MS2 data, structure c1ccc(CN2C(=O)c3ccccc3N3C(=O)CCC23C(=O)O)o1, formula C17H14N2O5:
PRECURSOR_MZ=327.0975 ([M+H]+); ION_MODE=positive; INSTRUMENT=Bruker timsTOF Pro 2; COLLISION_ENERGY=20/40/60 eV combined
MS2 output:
81.034 100
186.056 3
215.082 6
259.071 9
Collision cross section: 166.6
